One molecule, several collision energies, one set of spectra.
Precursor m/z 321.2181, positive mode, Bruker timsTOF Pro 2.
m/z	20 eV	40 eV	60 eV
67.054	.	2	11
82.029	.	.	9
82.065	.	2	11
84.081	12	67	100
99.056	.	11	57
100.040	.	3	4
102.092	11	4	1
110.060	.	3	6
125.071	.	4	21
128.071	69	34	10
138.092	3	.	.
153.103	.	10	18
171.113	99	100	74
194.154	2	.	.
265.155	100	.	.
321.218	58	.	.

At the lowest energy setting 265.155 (C14H21N2O3+) is the base peak; at the highest, 84.081 (C5H10N+) is.
ADDUCT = [M+H]+
FRAGMENTS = 265.155 C14H21N2O3+; 171.113 C8H15N2O2+; 153.103 C8H13N2O+; 128.071 C6H10NO2+; 125.071 C6H9N2O+; 102.092 C5H12NO+; 99.056 C4H7N2O+; 84.081 C5H10N+
FORMULA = C18H28N2O3
SMILES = CC(C)(C)c1ccccc1OCCNC(=O)N1CCC(O)CC1
